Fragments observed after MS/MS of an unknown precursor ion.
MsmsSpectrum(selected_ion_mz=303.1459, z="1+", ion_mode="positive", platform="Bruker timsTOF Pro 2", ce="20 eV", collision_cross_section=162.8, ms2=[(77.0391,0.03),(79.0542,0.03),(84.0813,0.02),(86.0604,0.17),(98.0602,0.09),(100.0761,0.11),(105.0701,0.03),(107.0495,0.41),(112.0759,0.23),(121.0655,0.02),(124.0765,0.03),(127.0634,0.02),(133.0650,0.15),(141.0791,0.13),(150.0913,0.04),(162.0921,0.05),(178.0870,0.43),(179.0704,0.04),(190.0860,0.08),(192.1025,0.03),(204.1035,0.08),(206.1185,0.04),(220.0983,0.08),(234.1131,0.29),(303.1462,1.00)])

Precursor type [M+H]+; M(neutral) = 303.1459 - 1.0073 = 302.1386 Da.
Exam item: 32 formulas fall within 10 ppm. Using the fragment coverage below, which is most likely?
C12H19FN4O4 -1.4 ppm, 97%
C15H18N4O3 +2.4 ppm, 100%
C9H19N8O2P +5.8 ppm, 100%
Candidate C15H18N4O3 preferred (+2.4 ppm, RDBE 9); candidates such as C9H19N8O2P achieve the same coverage only with more heteroatom kinds.
Peak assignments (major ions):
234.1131 C13H16NO3+, loss of C2H3N3
220.0983 C12H14NO3+, loss of C3H5N3
204.1035 C12H14NO2+, loss of C3H5N3O
178.0870 C10H12NO2+, loss of C5H7N3O
112.0759 C6H10NO+, loss of C9H9N3O2
107.0495 C7H7O+, loss of C8H12N4O2
100.0761 C5H10NO+, loss of C10H9N3O2; methylene-morpholinium
98.0602 C5H8NO+, loss of C10H11N3O2
86.0604 C4H8NO+, loss of C11H11N3O2
Here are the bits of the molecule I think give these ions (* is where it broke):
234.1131 *CC1CN(C(=O)COc2ccccc2)CCO1
220.0983 *C1CN(C(=O)COc2ccccc2)CCO1
107.0495 *COc1ccccc1
100.0761 *CC1CN(*)CCO1
Compound: O=C(COc1ccccc1)N1CCOC(Cn2ccnn2)C1; Formula: C15H18N4O3
